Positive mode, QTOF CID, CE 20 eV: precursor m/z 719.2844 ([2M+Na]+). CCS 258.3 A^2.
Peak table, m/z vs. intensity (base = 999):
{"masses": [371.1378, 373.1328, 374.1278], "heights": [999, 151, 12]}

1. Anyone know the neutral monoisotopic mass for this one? 348.1465
2. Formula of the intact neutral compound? C16H21ClN6O
